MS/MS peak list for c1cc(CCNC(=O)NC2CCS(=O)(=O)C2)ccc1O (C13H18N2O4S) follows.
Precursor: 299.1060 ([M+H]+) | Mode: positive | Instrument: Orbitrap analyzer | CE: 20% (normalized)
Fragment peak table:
m/z;Int.;Annotation
121.065;8;C8H9O+
136.043;100;C4H10NO2S+
164.071;24;C9H10NO2+
